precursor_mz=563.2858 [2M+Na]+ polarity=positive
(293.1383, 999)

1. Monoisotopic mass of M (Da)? 270.1481
2. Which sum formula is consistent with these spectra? C15H18N4O
3. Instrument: Bruker timsTOF Pro 2
4. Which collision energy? 20/40/60 eV combined
5. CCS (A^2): 236.8
